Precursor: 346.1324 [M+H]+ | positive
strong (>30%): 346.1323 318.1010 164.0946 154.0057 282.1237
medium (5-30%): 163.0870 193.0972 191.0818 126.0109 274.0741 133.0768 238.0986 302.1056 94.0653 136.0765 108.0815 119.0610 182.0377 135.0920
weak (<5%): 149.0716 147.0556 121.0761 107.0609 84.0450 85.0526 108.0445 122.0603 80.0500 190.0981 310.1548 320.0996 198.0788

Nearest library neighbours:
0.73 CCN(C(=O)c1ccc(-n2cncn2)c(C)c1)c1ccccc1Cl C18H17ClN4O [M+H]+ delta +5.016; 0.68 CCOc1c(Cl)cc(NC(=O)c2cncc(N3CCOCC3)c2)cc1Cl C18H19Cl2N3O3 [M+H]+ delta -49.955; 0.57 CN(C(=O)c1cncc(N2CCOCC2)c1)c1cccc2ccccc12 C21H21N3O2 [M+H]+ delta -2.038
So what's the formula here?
C18H20ClN3O2
How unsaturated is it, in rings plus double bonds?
10
Compound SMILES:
CCN(C(=O)c1cncc(N2CCOCC2)c1)c1ccccc1Cl
Which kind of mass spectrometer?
Bruker timsTOF Pro 2
CE:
40 eV
Collision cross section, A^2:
180.2
